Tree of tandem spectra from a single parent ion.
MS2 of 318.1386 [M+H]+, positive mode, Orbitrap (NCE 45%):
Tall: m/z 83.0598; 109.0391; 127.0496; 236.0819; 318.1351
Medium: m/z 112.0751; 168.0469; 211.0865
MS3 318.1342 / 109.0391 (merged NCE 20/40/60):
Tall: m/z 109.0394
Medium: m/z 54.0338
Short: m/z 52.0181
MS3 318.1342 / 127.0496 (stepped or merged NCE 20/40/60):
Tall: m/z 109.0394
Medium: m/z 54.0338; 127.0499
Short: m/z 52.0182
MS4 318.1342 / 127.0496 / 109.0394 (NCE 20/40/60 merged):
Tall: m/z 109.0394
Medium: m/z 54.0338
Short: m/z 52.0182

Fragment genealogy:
C15H20N5OS+, minus C10H15N3S gives C5H5N2O+
Question: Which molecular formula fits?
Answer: C15H19N5OS
Question: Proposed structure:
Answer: c1nnc(N2CCC(COc3ccc(C4CC4)nn3)CC2)s1
